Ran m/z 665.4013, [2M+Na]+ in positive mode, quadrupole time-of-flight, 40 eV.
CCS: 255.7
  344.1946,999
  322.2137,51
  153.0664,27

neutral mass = 321.2052
formula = C17H27N3O3
fragments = 344.1946 C17H27N3NaO3+
smiles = Cc1cc(CCNC(=O)N2CC3(CCOCC3)C2C(C)C)on1
